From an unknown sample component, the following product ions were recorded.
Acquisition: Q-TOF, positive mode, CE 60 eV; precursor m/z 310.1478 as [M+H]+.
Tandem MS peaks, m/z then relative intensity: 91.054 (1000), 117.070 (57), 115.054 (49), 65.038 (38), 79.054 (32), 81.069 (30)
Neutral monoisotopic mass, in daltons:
309.1399
State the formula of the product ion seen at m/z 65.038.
C5H5+
Seeing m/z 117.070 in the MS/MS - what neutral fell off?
C7H15NO3S
Diagnostic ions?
91.054 = benzyl/tropylium
Top-ranked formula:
C16H23NO3S
Rings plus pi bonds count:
6
Structure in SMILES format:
CC(C(=O)NC1CCCCC1c1ccccc1)S(C)(=O)=O
Putative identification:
2-methanesulfonyl-N-(2-phenylcyclohexyl)propanamide
